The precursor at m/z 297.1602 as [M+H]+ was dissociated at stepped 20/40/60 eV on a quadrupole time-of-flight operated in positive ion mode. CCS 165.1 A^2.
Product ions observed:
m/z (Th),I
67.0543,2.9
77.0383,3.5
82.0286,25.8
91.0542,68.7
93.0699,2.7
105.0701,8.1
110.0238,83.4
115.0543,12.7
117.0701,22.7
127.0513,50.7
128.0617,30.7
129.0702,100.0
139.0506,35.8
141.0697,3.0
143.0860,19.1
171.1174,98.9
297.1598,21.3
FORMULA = C18H20N2O2
SMILES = O=C(Cc1ccon1)N1CC2CCCCC21c1ccccc1
